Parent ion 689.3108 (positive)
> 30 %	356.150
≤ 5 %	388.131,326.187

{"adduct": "[2M+Na]+", "formula": "C16H20FN5O2", "fragments": "356.150 C16H20FN5NaO2+", "instrument": "Bruker timsTOF Pro 2", "collision_energy": "20/40/60 eV combined", "ccs": "251.0"}
